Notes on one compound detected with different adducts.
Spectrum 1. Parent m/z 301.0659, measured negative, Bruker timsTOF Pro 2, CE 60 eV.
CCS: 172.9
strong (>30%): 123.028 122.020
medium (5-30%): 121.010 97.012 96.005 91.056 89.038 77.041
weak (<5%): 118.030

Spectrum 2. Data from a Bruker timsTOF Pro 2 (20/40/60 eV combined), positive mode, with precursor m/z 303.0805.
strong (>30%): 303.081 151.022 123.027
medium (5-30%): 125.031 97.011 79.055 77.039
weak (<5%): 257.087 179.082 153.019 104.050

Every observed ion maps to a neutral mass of 302.0732 from 301.0659 as [M-H]-, 302.0732 from 303.0805 as [M+H]+.
1. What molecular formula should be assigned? C15H14N2O3S
2. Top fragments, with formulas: from the [M-H]- precursor, 123.028 C7H7S-; 122.020 C7H6S-; 97.012 C5H5S-; 96.005 C5H4S-; 91.056 C7H7-
3. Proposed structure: N(C(=O)c1sccc1C1CC1)c1ccc(C)c([N+](=O)[O-])c1
